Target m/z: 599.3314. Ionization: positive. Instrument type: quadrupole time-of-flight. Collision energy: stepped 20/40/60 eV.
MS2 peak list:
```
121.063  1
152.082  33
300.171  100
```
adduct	[2M+H]+
formula	C17H21N3O2
precursor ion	C34H43N6O4+
groups	amide; methoxy; benzene ring; pyridine
smiles	CCC(NC(=O)c1ccnc(NC)c1)c1ccccc1OC
